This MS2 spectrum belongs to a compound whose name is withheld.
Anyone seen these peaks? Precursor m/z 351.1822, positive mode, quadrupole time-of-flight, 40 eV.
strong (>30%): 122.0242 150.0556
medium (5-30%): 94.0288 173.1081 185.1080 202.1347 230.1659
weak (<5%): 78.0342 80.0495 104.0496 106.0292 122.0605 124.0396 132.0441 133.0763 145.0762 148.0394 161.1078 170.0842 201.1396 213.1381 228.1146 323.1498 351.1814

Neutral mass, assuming [M+H]+: 351.1822 - 1.0073 = 350.1749 Da.
10 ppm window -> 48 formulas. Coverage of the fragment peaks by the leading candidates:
C17H23FN4O3 -1.4 ppm, 100%
C20H22N4O2 +1.8 ppm, 100%
C18H27N2O3P -2.9 ppm, 99%
C19H27ClN2O2 -3.4 ppm, 99%
C17H26N4O2S -7.8 ppm, 99%
Result: C20H22N4O2 (+1.8 ppm, RDBE 12). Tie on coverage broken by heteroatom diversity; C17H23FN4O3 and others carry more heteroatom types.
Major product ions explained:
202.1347 C12H16N3+, loss of C8H7NO2
185.1080 C12H13N2+, loss of C8H10N2O2
173.1081 C11H13N2+, loss of C9H10N2O2
150.0556 C8H8NO2+, loss of C12H15N3
145.0762 C9H9N2+, loss of C11H14N2O2
122.0242 C6H4NO2+, loss of C14H19N3
94.0288 C5H4NO+, loss of C15H19N3O
Which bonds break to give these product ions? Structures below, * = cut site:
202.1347 *N1CCCC(c2nc3ccccc3[nH]2)C1
185.1080 *CCCC(C*)c1nc2ccccc2[nH]1
150.0556 *C(=O)c1cccnc1OCC
122.0242 *Oc1ncccc1C(*)=O
The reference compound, c1(C2CCCN(C(=O)c3cccnc3OCC)C2)nc2ccccc2[nH]1, has the formula C20H22N4O2.
A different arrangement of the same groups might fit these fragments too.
